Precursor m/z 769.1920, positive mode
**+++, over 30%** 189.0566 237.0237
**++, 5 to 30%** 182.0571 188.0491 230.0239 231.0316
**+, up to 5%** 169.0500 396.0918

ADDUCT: [2M+Na]+
FORMULA: C17H16FN5O2S
SMILES: CC(C(=O)Nc1ccccc1F)S(=O)Cc1nnnn1-c1ccccc1
INSTRUMENT: Bruker timsTOF Pro 2
COLLISION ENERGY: 60 eV
CCS: 262.8
